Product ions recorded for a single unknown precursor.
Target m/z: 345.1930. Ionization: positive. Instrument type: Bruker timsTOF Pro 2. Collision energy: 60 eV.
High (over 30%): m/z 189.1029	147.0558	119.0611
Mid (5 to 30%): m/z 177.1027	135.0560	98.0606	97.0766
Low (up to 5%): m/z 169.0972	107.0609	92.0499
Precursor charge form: [M+H]+. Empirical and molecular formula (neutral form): C18H24N4O3. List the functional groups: amide, lactam, benzene ring, imidazole. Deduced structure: CCCn1c(=O)n(CCC(=O)N2CCNC(=O)CC2)c2ccccc21.
